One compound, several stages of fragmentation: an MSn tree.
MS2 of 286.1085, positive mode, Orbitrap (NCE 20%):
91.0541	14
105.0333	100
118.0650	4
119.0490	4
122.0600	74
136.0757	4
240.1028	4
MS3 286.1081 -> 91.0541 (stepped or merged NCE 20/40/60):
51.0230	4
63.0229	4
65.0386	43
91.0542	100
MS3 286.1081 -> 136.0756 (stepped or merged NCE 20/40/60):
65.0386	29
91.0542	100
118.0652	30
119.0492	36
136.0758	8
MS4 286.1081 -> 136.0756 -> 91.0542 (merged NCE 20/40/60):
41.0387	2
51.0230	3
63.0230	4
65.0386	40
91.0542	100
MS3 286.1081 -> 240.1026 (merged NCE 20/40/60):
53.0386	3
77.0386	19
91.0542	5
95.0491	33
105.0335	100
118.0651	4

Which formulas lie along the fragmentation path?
C16H16NO4+ -(C9H9NO4)-> C7H7+
C16H16NO4+ -(C8H6O3)-> C8H10NO+ -(CH3NO)-> C7H7+
C16H16NO4+ -(CH2O2)-> C15H14NO2+
Q: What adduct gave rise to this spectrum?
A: [M+H]+
Q: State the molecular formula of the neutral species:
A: C16H15NO4
Q: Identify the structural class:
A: Benzenoids > Benzene and substituted derivatives > Benzoic acids and derivatives
Q: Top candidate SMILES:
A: O=C(NC(c1ccccc1)C(O)C(=O)O)c1ccccc1
